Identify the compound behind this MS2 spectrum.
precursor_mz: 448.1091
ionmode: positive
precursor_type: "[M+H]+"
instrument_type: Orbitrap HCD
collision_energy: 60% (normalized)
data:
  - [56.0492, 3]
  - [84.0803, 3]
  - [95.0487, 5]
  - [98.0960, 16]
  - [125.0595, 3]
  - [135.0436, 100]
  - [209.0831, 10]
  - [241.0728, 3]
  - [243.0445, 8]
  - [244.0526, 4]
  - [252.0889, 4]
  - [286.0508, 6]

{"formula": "C21H22ClN3O4S", "smiles": "COc1ccc(-c2nnc(-c3ccc(Cl)c(S(=O)(=O)N4CCC(C)CC4)c3)o2)cc1", "name": "1-{2-CHLORO-5-[5-(4-METHOXYPHENYL)-1,3,4-OXADIAZOL-2-YL]BENZENESULFONYL}-4-METHYLPIPERIDINE"}
